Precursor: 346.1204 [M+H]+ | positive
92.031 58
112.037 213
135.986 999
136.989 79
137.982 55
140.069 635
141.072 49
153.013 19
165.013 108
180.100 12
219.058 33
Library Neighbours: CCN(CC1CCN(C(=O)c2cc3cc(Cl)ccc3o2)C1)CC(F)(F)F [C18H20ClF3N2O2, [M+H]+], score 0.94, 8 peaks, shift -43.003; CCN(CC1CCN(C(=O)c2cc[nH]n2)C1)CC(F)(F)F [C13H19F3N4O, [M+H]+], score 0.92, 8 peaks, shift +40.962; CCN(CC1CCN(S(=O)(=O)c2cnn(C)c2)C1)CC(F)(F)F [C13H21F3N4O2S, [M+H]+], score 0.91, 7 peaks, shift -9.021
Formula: C15H18F3N3OS
Fragments: 140.069 C5H9F3N+; 135.986 C6H2NOS+; 112.037 C3H5F3N+
Smiles: CCN(CC1CCN(C(=O)c2sccc2C#N)C1)CC(F)(F)F
Instrument: Bruker timsTOF Pro 2
Collision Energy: 40 eV
Ccs: 167.1
